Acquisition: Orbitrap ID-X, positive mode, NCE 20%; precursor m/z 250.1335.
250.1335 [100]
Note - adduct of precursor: [M+H]+
What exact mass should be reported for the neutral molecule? 249.1266
Molecular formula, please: C16H15N3
Precursor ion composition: C16H16N3+
